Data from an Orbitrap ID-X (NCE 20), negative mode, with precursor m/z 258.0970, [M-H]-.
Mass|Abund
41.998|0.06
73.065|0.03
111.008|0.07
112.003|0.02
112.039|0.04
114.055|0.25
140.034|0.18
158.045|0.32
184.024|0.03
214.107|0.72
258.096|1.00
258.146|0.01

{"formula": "C11H17NO6", "smiles": "CC(C)(C)OC(=O)N1CCC(C(=O)O)C1C(=O)O"}
